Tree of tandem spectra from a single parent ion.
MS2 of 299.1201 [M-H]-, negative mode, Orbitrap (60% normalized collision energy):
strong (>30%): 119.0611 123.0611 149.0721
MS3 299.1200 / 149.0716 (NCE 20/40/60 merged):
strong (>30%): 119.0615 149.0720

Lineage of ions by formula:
C17H16FN2O2-, minus C9H7FO gives C8H9N2O-
formula: C17H17FN2O2
smiles: CC(C(=O)Nc1cnc2c(c1)COCC2)c1cccc(F)c1
